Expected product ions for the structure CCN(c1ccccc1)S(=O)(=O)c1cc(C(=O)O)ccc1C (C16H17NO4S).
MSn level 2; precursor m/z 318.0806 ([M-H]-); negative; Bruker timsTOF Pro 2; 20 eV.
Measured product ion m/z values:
120.082 0.59 C8H10N-
134.037 0.06 C8H6O2-
154.010 0.37 C7H6O2S-
184.044 1.00 C8H10NO2S-
210.129 0.03
274.092 0.16 C15H16NO2S-
318.081 0.54 C16H16NO4S-
